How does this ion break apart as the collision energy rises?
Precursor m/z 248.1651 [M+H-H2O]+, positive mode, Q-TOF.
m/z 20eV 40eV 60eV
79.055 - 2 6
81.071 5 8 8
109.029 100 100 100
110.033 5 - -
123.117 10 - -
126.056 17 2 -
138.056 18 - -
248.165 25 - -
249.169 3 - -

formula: C15H23NO3
smiles: Cc1occc1C(=O)NCC(C)(O)C1CCCCC1
